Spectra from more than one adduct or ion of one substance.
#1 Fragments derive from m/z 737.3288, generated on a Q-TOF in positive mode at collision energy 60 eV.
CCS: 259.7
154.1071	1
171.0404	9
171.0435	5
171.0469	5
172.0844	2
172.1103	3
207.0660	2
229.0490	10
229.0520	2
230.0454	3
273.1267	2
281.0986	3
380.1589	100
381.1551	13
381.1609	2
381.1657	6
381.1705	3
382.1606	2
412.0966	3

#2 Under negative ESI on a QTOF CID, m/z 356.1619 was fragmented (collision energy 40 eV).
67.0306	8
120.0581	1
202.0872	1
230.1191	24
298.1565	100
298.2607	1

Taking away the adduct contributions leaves 357.1698 from 737.3288 as [2M+Na]+; 357.1692 from 356.1619 as [M-H]-.
{"formula": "C19H23N3O4", "fragments": "from the [2M+Na]+ precursor, 380.1589 C19H23N3NaO4+; 229.0490 C13H9O4+; 171.0435 C11H7O2+", "name": "2-{2,6-dimethyl-4-[3-(1H-pyrazol-1-yl)piperidine-1-carbonyl]phenoxy}acetic acid", "smiles": "Cc1cc(C(=O)N2CCCC(n3cccn3)C2)cc(C)c1OCC(=O)O"}
